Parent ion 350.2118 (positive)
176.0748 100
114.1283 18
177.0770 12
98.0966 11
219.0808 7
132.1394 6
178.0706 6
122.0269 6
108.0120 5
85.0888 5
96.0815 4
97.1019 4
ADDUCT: [M+H]+
NEUTRAL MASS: 349.2035
CANDIDATE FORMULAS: C15H29ClFN5O (+0.2 ppm), C15H31N3O4S (+2.9 ppm), C11H24F5N7 (+9.1 ppm); 27 CHNOPSFCl formulas within 10 ppm
FORMULA: C15H31N3O4S
PRECURSOR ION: C15H32N3O4S+
FRAGMENTS: 176.0748 C7H14NO2S+; 114.1283 C7H16N+; 98.0966 C6H12N+
SMILES: CCC(CC)C(O)CNC(=O)NCC1CCN(S(C)(=O)=O)CC1
INSTRUMENT: Bruker timsTOF Pro 2
COLLISION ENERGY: 40 eV
CCS: 180.7
